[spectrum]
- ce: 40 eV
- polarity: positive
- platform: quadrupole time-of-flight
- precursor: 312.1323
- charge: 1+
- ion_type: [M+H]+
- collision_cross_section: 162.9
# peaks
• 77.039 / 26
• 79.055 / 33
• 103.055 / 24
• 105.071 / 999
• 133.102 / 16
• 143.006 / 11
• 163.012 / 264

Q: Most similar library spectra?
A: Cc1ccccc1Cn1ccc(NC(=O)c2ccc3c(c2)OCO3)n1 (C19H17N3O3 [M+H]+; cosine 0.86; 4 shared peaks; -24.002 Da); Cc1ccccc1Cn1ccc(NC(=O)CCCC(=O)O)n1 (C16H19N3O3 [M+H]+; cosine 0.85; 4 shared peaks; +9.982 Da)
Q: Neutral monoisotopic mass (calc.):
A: 311.1245
Q: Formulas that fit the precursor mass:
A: C10H14FN9O2 (-1.4 ppm), C15H16F3N3O (+1.5 ppm), C12H17F4N3O2 (-2.1 ppm), C9H18FN5O6 (+2.9 ppm), C12H17N5O5 (+6.6 ppm); 36 CHNOPSFCl formulas within 10 ppm
Q: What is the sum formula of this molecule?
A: C15H16F3N3O
Q: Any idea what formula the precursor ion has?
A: C15H17F3N3O+
Q: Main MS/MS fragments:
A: 163.012 C5H2F3N2O+
Q: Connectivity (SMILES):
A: Cc1ccccc1CC(C)NC(=O)c1nc[nH]c1C(F)(F)F
Q: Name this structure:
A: N-[1-(2-methylphenyl)propan-2-yl]-5-(trifluoromethyl)-1H-imidazole-4-carboxamide
